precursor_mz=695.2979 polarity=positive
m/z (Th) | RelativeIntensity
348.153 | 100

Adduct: [2M+H]+
Formula: C18H19F2N3O2
Rdbe: 10
Instrument: Bruker timsTOF Pro 2
Collision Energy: 20 eV
Ccs: 260.9
